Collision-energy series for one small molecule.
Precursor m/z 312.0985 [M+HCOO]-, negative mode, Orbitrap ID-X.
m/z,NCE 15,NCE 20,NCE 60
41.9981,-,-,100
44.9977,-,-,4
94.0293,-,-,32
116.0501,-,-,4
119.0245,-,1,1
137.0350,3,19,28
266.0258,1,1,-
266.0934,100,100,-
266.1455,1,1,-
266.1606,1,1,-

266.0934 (C15H12N3O2-) is most intense at low collision energy but is overtaken by 41.9981 (CNO-) at high collision energy.
Empirical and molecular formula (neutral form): C15H13N3O2. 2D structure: c1cc(C(=O)NCc2cc3ccccc3[nH]2)cc(=O)[nH]1.
